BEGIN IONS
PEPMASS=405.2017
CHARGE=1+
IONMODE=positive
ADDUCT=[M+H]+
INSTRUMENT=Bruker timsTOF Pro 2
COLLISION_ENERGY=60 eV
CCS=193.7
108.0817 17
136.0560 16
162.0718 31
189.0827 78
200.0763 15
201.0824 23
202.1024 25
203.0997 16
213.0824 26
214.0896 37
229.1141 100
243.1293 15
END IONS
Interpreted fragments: 229.1141 C14H14FN2+; 213.0824 C13H10FN2+; 202.1024 C13H13FN+; 201.0824 C12H10FN2+; 189.0827 C11H10FN2+
What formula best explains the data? C20H23F3N6
Identify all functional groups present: tertiary amine; benzene ring; pyrazole; aryl fluoride
Structure, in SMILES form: CC1(C)Cc2c(cnn2-c2ccccc2F)CN(Cc2ncnn2CC(F)F)C1
